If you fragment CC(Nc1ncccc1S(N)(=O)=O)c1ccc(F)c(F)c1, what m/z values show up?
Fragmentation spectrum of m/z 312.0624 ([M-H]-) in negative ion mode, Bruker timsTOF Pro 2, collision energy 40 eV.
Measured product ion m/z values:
Moderate [5-30%]: m/z 77.966	91.030	93.046	157.007	172.019
Intense [above 30% of base peak]: m/z 79.982	96.999	107.050	113.022	124.995	281.021	312.062
